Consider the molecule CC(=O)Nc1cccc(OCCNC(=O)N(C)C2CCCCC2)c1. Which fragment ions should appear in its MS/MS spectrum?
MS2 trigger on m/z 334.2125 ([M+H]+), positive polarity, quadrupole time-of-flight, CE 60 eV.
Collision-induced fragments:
Major [over 30%]	83.0856 [C6H11+] 101.0719 [C4H9N2O+] 110.0606 [C6H8NO+]
Moderate [5 to 30%]	92.0507 [C6H6N+] 93.0342 [C6H5O+] 134.0615 [C8H8NO+] 152.0719 [C8H10NO2+]
Minor [up to 5%]	70.0274 [C3H4NO+] 81.0702 [C6H9+] 136.0389 [C7H6NO2+] 161.0714 [C9H9N2O+]
